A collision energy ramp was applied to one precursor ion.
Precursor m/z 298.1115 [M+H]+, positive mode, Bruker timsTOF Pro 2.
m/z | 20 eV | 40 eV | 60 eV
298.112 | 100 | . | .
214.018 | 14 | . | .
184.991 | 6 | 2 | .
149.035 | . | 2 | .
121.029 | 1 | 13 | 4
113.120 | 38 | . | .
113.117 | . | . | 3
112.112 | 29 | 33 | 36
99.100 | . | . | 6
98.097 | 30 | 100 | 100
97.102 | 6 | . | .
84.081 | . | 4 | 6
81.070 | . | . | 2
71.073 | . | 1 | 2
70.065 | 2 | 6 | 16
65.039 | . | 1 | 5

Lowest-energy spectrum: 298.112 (C14H20NO4S+) on top. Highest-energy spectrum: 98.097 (C6H12N+) on top.
fragments	214.018 C8H8NO4S+, 121.029 C7H5O2+, 113.120 C7H15N+, 112.112 C7H14N+, 98.097 C6H12N+, 70.065 C4H8N+
formula	C14H19NO4S
smiles	CC1CC(C)CN(S(=O)(=O)c2cccc(C(=O)O)c2)C1
name	3-[(3,5-dimethylpiperidin-1-yl)sulfonyl]benzoic acid
